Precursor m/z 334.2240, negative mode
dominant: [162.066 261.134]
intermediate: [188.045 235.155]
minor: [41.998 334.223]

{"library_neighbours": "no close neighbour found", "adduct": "[M-H]-", "formula": "C17H29N5O2", "diagnostic_ions": "41.998 = cyanate", "rdbe": "6", "smiles": "C(C)N(CC)C(=O)Nc1cc(NC(=O)N(CC)CC)c(C)nc1C", "instrument": "Orbitrap ID-X", "collision_energy": "45% (normalized)"}
